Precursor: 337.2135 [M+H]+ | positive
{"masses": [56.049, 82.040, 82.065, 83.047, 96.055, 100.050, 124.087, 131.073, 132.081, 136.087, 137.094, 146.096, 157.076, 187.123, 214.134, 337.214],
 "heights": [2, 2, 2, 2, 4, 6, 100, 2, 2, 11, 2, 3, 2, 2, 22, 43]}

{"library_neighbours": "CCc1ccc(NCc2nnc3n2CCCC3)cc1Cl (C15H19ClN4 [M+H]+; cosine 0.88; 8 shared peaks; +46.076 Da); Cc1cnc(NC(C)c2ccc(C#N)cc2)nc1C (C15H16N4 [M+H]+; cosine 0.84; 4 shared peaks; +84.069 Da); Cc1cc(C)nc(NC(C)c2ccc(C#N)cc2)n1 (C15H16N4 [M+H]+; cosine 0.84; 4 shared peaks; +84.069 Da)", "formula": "C19H24N6", "precursor_ion": "C19H25N6+", "fragments": "214.134 C13H16N3+, 136.087 C7H10N3+, 124.087 C6H10N3+", "smiles": "Cc1ccc(C)c(-n2ncc(NCc3nnc4n3CCCC4)c2C)c1", "instrument": "Orbitrap ID-X", "collision_energy": "merged NCE 20/30/60"}
